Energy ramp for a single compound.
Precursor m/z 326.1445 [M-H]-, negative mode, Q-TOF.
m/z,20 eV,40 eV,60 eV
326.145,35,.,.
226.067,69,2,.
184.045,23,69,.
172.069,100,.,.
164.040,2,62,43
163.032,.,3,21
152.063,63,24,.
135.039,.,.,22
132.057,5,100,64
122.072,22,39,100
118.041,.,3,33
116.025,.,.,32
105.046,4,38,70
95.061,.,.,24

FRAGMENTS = 122.072 C6H8N3-; 118.041 C6H4N3-; 105.046 C6H5N2-; 95.061 C5H7N2-
FORMULA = C14H19F2N5O2
SMILES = CC(=O)NC(C)(C)c1noc(Cc2c(C)nn(C(F)F)c2C)n1
NAME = N-[2-(5-{[1-(difluoromethyl)-3,5-dimethyl-1H-pyrazol-4-yl]methyl}-1,2,4-oxadiazol-3-yl)propan-2-yl]acetamide
